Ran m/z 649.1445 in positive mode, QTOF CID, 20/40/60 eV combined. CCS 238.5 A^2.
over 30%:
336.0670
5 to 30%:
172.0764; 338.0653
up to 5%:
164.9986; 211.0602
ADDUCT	[2M+Na]+
FORMULA	C17H15NO3S
PRECURSOR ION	C34H30N2NaO6S2+
FRAGMENTS	336.0670 C17H15NNaO3S+, 164.9986 C6H6NaO2S+
SMILES	Cc1oc(-c2ccccc2)nc1CS(=O)(=O)c1ccccc1
